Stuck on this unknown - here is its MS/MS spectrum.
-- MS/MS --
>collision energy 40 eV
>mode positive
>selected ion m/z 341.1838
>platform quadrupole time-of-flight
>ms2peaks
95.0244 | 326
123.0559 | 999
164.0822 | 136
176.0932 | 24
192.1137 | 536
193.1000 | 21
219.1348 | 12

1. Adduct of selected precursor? [M+H]+
2. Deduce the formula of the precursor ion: C16H21N8O+
3. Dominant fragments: 192.1137 C10H14N3O+, 123.0559 C6H7N2O+, 95.0244 C4H3N2O+
4. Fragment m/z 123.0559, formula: C6H7N2O+
5. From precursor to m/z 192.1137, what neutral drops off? C6H7N5
6. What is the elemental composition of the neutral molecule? C16H20N8O
7. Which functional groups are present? amide; aniline nitrogen; piperazine; pyrazole
8. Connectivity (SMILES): CCn1cc(C(=O)N2CCN(c3cncc4nc(C)nn34)CC2)cn1
